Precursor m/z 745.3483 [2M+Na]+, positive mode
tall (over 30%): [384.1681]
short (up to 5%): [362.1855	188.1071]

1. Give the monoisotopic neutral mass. 361.1790
2. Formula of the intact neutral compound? C22H23N3O2
3. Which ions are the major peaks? 384.1681 C22H23N3NaO2+, 188.1071 C12H14NO+
4. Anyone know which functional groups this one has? amide, lactam, benzene ring, indole
5. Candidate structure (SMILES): c1cc(C)cc2cc(C(=O)NC(C)c3cccc(N4CCCC4=O)c3)[nH]c12
6. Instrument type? Bruker timsTOF Pro 2
7. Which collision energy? 40 eV
8. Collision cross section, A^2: 271.9
